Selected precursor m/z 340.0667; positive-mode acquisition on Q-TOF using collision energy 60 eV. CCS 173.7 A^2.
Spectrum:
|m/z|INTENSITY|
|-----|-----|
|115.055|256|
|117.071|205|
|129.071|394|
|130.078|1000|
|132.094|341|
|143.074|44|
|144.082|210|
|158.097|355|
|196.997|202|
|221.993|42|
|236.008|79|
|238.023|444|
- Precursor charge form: [M+H]+
- Exact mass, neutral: 339.0582
- Assign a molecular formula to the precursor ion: C14H19BrN3O2+
- Fragment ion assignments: 238.023 C11H13BrN+, 158.097 C11H12N+, 144.082 C10H10N+, 132.094 C10H12+, 130.078 C10H10+, 129.071 C10H9+, 117.071 C9H9+, 115.055 C9H7+
- formula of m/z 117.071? C9H9+
- Interpret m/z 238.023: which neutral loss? C3H6N2O2
- Neutral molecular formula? C14H18BrN3O2
- What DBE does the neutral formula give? 7
- Functional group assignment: amide; tertiary amine; urea; benzene ring; aryl bromide
- Resolved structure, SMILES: Cc1cc(Br)c2c(c1)CN(CCC(=O)NC(N)=O)CC2
